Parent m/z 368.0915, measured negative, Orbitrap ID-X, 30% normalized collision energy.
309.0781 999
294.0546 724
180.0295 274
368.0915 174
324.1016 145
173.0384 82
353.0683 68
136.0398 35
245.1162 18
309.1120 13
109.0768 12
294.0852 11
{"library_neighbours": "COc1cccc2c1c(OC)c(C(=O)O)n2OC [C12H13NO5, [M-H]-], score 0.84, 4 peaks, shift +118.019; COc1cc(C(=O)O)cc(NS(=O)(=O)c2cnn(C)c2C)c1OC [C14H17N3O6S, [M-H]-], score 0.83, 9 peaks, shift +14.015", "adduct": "[M-H]-", "candidate_formulas": "C10H19F4N3O5S (+1.7 ppm), C15H19N3O6S (-1.8 ppm), C9H18F3N3O9 (-2.0 ppm), C13H24ClF4NS2 (+3.5 ppm); 59 CHNOPSFCl formulas within 5 ppm", "formula": "C15H19N3O6S", "fragments": "353.0683 C14H15N3O6S-; 324.1016 C14H18N3O4S-; 294.0546 C12H12N3O4S-; 180.0295 C8H6NO4-; 173.0384 C6H9N2O2S-", "rdbe": "8", "smiles": "COc1cc(C(=O)O)cc(NS(=O)(=O)c2cnn(C(C)C)c2)c1OC"}
